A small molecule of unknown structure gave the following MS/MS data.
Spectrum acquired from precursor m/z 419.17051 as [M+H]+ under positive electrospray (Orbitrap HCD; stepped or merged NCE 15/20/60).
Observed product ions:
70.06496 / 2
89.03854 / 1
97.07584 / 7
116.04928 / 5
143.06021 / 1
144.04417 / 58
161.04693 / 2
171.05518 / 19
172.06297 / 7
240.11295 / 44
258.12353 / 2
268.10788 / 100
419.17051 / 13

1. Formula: C23H22N4O4
2. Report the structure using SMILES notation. CCCc1nnc(-c2cc3ccccc3n2CC(=O)Nc2ccc3c(c2)OCCO3)o1
